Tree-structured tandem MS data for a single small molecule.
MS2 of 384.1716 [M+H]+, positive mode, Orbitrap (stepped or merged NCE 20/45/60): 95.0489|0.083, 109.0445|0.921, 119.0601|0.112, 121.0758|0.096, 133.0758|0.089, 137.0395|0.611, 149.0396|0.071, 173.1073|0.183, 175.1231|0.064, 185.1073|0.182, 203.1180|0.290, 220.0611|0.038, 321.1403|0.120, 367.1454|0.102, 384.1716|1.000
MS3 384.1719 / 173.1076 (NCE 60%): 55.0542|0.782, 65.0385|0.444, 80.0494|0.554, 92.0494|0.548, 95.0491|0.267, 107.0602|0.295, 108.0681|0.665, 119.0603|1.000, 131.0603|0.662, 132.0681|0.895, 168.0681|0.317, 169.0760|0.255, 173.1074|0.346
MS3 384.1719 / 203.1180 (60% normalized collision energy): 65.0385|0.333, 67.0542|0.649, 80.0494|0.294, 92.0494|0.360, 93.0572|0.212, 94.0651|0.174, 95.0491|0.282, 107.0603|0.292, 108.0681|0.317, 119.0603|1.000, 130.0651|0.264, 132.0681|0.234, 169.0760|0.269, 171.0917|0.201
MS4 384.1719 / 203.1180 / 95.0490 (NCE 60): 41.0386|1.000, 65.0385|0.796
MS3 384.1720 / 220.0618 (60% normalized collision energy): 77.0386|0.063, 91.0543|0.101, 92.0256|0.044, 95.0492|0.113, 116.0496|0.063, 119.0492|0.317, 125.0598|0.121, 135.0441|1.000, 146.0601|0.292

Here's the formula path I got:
C21H23FN3O3+, minus C10H10FNO3 gives C11H13N2+
C21H23FN3O3+, minus C9H8FNO2 gives C12H15N2O+, minus C6H8N2 gives C6H7O+
C21H23FN3O3+, minus C7H15FNO2 gives C14H8N2O+
- Elemental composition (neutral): C21H22FN3O3
- SMILES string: NC(=O)C1CCN(c2ccccc2NC(=O)C2Cc3cc(F)ccc3O2)CC1
